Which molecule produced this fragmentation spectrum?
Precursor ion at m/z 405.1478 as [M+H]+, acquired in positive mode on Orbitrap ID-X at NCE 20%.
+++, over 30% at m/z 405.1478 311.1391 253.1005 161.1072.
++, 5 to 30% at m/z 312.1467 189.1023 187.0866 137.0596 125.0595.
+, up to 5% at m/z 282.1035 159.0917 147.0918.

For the [M+H]+ case the neutral comes to 405.1478 - 1.0073 = 404.1405 Da.
Formula: C20H24N2O5S, -0.2 ppm, RDBE 10 (one of 83 candidates at 5 ppm).
Top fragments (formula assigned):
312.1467 C18H20N2O3+, loss of C2H5O2S
311.1391 C18H19N2O3+, loss of C2H6O2S
282.1035 C13H18N2O3S+, loss of C7H7O2
253.1005 C12H17N2O2S+, loss of C8H8O3
189.1023 C11H13N2O+, loss of C9H12O4S
187.0866 C11H11N2O+, loss of C9H14O4S
161.1072 C10H13N2+, loss of C10H12O5S
137.0596 C8H9O2+, loss of C12H16N2O3S
125.0595 C7H9O2+, loss of C13H16N2O3S
Give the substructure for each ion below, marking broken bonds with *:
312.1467 *N1CCCc2cc(NC(=O)COc3ccccc3OC)ccc21
311.1391 *N1CCCc2cc(NC(=O)COc3ccccc3OC)ccc21
282.1035 *CC(=O)Nc1ccc2c(c1)CCCN2S(=O)(=O)CC
189.1023 *CC(=O)Nc1ccc2c(c1)CCCN2*
Assigned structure CCS(=O)(=O)N1CCCc2cc(NC(=O)COc3ccccc3OC)ccc21; molecular formula C20H24N2O5S.
